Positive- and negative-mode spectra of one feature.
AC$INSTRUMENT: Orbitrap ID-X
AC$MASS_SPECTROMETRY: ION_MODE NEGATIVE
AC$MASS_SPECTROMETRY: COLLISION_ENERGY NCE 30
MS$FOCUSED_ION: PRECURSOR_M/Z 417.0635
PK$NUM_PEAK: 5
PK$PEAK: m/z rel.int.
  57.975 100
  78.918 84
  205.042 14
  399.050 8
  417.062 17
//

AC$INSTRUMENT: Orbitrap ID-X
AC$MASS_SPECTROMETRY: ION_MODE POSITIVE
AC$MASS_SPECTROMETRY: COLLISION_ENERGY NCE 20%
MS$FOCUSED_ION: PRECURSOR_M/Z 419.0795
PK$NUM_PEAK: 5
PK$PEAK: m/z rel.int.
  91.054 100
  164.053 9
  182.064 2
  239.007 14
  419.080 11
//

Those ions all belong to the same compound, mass 418.0708 from 417.0635 as [M-H]-; 418.0722 from 419.0795 as [M+H]+.
{"formula": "C20H23BrN2OS", "fragments": "from the [M+H]+ precursor, 239.007 C11H12BrO+; 164.053 C9H10NS+; 91.054 C7H7+", "smiles": "c1cc(C(C)(C)C)c(Br)cc1C(=O)NC(=S)N(C)Cc1ccccc1"}
